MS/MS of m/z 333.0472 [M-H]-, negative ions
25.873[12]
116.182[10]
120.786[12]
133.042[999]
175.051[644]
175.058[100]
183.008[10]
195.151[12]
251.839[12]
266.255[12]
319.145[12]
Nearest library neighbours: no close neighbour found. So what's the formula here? C16H15ClN2O2S. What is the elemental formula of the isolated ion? C16H14ClN2O2S-. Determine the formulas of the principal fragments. 175.051 C9H7N2O2-. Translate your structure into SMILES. CSc1ccc(Cl)c(C(=O)Nc2cccc(NC(C)=O)c2)c1. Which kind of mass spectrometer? Bruker timsTOF Pro 2. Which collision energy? 40 eV. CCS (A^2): 187.5.
